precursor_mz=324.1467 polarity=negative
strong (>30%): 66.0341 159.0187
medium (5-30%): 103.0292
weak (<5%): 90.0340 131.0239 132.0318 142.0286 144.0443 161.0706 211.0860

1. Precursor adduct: [M-H]-
2. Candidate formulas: C17H19N5O2 (+0.3 ppm), C9H23N7O4S (+2.3 ppm), C12H22F3N5S (-2.5 ppm), C16H23NO6 (+4.4 ppm); 15 CHNOPSFCl formulas within 5 ppm
3. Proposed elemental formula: C17H19N5O2
4. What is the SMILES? CC(C)n1nnc2ccc(NC(=O)CCn3cccc3)cc2c1=O
5. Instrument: Orbitrap ID-X
6. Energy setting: 60% (normalized)
